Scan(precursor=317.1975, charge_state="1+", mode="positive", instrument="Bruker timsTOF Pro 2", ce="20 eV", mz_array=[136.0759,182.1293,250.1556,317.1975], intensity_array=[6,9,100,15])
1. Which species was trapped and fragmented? [M+H]+
2. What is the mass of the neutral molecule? 316.1899
3. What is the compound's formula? C17H24N4O2
4. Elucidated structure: Cn1cc(C2CN(C(=O)CCCn3cccc3)CC2CO)cn1
